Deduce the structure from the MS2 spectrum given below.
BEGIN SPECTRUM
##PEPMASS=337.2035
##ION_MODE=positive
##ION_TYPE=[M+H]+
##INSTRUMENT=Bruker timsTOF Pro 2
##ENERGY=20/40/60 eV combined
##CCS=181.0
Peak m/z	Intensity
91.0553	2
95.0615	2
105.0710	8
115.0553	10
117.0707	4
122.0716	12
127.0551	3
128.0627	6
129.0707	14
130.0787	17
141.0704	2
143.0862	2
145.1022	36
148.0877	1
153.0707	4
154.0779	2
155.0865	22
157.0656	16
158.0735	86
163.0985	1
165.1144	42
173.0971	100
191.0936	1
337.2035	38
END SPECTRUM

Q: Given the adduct [M+H]+, what is the neutral mass? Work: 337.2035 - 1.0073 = 336.1962 Da.
Note: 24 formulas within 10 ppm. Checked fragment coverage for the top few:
C17H25FN4O2 +0.2 ppm, 99%
C18H29N2O2P -1.3 ppm, 84%
C20H24N4O +3.6 ppm, 99%
C10H22F2N10O +4.8 ppm, 91%
C17H28N4OS -6.4 ppm, 98%
Parsimony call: C20H24N4O (+3.6 ppm, RDBE 11) beats C17H25FN4O2, which covers the fragments equally but needs more heteroatom kinds.
Annotated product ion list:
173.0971 C12H13O+, loss of C8H12N4
165.1144 C8H13N4+, loss of C12H12O
157.0656 C11H9O+, loss of C9H16N4
155.0865 C12H11+, loss of C8H14N4O
145.1022 C11H13+, loss of C9H12N4O
130.0787 C10H10+, loss of C10H15N4O
129.0707 C10H9+, loss of C10H16N4O
Observed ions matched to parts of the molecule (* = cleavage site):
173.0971 *C(=O)C1CC1c1ccc(C)c(C)c1
165.1144 *N1CCN(c2cnccn2)CC1
145.1022 *C1CC1c1ccc(C)c(C)c1
It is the C20H24N4O compound drawn as Cc1ccc(C2CC2C(=O)N2CCN(c3cnccn3)CC2)cc1C.
